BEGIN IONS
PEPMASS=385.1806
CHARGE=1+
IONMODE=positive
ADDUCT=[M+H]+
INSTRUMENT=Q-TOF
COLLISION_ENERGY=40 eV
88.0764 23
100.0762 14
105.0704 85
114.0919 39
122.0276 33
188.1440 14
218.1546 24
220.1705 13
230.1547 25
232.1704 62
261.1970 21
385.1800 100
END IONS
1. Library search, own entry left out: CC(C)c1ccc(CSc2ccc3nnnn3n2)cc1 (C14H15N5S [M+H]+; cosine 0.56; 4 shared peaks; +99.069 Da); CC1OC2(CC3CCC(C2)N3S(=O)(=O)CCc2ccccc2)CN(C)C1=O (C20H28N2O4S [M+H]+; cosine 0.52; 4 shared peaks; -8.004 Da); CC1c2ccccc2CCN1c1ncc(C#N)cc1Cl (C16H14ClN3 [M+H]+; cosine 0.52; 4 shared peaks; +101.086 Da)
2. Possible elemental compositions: C18H28N2O5S (+3.7 ppm), C21H24F4O2 (+5.4 ppm), C19H21FN6O2 (+6.0 ppm), C14H30FN4O3PS (-7.0 ppm), C11H25FN8O4S (+7.7 ppm); 89 CHNOPSFCl formulas within 10 ppm
3. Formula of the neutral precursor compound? C18H28N2O5S
4. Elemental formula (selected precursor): C18H29N2O5S+
5. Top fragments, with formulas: 232.1704 C15H22NO+; 230.1547 C15H20NO+; 122.0276 C3H8NO2S+; 114.0919 C6H12NO+; 105.0704 C8H9+
6. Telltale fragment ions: 100.0762 = methylene-morpholinium
7. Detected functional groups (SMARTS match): carboxylic acid, tertiary amine, sulfonamide, benzene ring, morpholine
8. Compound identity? 2-[N-({4-[3-(2-methylphenyl)propyl]morpholin-2-yl}methyl)methanesulfonamido]acetic acid
9. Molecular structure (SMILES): Cc1ccccc1CCCN1CCOC(CN(CC(=O)O)S(C)(=O)=O)C1
